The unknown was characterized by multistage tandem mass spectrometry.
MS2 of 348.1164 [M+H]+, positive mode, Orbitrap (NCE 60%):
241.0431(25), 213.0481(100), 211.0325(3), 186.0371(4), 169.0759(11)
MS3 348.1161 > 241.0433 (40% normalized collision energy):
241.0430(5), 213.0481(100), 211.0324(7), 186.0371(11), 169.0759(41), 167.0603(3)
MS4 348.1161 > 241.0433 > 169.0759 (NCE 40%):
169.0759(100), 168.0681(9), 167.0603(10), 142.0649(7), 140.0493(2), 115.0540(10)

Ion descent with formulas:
C20H18N3OS+ -(C7H9N)-> C13H9N2OS+
- Neutral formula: C20H17N3OS
- Give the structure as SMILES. Cc1cccc2cc3c(N)c(C(=O)NCc4ccccc4)sc3nc12
- Name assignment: 3-amino-8-methyl-N-(phenylmethyl)thieno[2,3-b]quinoline-2-carboxamide
